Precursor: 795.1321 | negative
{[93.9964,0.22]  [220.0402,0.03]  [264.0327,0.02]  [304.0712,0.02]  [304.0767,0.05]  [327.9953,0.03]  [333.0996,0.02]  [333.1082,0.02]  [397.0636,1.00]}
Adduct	[2M-H]-
Formula	C17H19ClN2O5S
Fragments	93.9964 CH4NO2S-
Smiles	CNS(=O)(=O)c1cc(C(=O)Nc2cc(Cl)ccc2OCC2CCC2)co1
Name	N-[5-chloro-2-(cyclobutylmethoxy)phenyl]-5-(methylsulfamoyl)furan-3-carboxamide
Instrument	Bruker timsTOF Pro 2
Collision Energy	60 eV
Ccs	264.0
